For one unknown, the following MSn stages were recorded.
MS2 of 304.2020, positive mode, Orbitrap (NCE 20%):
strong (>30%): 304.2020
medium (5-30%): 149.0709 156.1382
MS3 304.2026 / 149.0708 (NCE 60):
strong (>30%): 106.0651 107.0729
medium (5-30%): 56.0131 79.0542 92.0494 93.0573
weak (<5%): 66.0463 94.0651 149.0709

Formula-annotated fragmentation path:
C17H26N3O2+, minus C9H17NO gives C8H9N2O+
Adduct: [M+H]+
Elemental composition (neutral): C17H25N3O2
Give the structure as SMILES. Cc1cncc(CNC(=O)N2CCCC3(CCOCC3)C2)c1
